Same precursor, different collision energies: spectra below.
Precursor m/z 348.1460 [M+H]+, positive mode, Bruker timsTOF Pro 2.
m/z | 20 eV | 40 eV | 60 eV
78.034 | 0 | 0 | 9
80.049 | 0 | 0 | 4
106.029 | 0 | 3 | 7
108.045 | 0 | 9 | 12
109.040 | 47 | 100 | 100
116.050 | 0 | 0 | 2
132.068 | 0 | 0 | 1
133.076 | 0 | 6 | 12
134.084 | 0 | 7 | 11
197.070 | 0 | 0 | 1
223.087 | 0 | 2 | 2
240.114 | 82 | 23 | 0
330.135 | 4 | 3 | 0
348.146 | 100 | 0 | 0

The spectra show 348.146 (C19H18N5O2+) as the strongest signal at low energy, with 109.040 (C5H5N2O+) taking its place at high energy.
{"fragments": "240.114 C14H14N3O+; 134.084 C8H10N2+; 133.076 C8H9N2+; 109.040 C5H5N2O+; 108.045 C6H6NO+", "formula": "C19H17N5O2", "smiles": "Cc1cc(C(=O)Nc2ccc3c(c2)CCN3C(=O)c2cccnc2)[nH]n1", "name": "3-methyl-N-[1-(pyridine-3-carbonyl)-2,3-dihydro-1H-indol-5-yl]-1H-pyrazole-5-carboxamide"}
